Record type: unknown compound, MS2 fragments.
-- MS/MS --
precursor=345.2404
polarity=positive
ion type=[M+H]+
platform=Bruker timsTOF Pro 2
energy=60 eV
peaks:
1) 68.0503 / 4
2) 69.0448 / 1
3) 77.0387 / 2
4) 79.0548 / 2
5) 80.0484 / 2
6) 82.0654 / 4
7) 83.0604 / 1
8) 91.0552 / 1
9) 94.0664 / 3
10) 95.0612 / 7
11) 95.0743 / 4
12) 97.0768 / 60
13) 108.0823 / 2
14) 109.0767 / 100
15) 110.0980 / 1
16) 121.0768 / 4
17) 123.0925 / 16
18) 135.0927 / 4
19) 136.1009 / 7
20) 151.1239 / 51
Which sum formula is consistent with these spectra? C18H28N6O
Give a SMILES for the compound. COc1cncc(N2CCN(Cc3cn(C)nc3C(C)(C)C)CC2)n1
